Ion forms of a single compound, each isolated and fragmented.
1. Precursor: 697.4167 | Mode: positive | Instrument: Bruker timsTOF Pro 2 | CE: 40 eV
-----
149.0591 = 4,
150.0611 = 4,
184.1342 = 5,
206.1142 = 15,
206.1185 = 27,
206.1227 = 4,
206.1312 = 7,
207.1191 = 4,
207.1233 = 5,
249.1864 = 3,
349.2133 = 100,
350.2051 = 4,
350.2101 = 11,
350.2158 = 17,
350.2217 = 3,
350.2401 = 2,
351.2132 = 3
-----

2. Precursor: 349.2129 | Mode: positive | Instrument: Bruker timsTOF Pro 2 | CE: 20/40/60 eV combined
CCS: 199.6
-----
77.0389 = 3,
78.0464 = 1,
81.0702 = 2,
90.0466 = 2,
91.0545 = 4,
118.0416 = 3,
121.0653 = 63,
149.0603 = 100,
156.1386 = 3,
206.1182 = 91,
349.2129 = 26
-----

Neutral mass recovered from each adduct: 348.2047 from 697.4167 as [2M+H]+; 348.2056 from 349.2129 as [M+H]+.
- What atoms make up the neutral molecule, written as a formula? C19H28N2O4
- Annotate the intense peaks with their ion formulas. from the [M+H]+ precursor, 206.1182 C12H16NO2+, 149.0603 C9H9O2+, 121.0653 C8H9O+, 118.0416 C8H6O+, 91.0545 C7H7+
- Structure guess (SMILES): COC(=O)c1ccc(CNC(C)(C)C(=O)NC2CCC(O)CC2)cc1
